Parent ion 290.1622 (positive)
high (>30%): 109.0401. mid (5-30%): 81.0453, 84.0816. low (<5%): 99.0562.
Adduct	[M+H]+
Neutral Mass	289.1539
Candidate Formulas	C12H24N3O3P (-2.1 ppm), C14H19N5O2 (+3.6 ppm), C9H19F4N5O (+8.1 ppm), C13H23NO6 (+8.3 ppm), C9H17F2N9 (-8.9 ppm); 14 CHNOPSFCl formulas within 10 ppm
Formula	C14H19N5O2
Precursor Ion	C14H20N5O2+
Groups	amide, pyrazole
Name	4-methyl-N-[(1S,2R)-2-[(1-methyl-1H-pyrazol-4-yl)oxy]cyclopentyl]-1H-pyrazole-3-carboxamide
Smiles	Cc1c[nH]nc1C(=O)NC1CCCC1Oc1cnn(C)c1
Instrument	Bruker timsTOF Pro 2
Collision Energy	60 eV
Ccs	168.1
